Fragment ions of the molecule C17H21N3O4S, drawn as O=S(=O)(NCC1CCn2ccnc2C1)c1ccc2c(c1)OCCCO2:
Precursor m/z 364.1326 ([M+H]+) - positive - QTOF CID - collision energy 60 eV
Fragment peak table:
77.039	4%
79.019	2%
81.045	3%
83.061	5%
91.055	5%
93.034	2%
95.061	2%
106.053	5%
107.013	31%
107.061	5%
119.061	6%
121.029	3%
121.077	100%
123.091	2%
133.077	4%
135.092	6%
149.060	12%
150.102	2%
